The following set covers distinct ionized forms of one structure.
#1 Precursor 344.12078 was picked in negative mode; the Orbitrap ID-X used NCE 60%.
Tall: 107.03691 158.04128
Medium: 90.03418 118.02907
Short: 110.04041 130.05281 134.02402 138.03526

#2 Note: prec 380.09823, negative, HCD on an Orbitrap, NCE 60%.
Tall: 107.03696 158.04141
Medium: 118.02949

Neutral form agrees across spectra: 345.1281 from 344.12078 as [M-H]-; 345.1288 from 380.09823 as [M+Cl]-.
Proposed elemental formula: C18H17F2N3O2. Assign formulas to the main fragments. from the [M-H]- precursor, 134.02402 C7H4NO2-, 118.02907 C7H4NO-, 107.03691 C6H5NO-, 90.03418 C6H4N-. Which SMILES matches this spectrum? CCn1cc(NC(=O)Nc2ccc(OC(F)F)cc2)c2ccccc21.
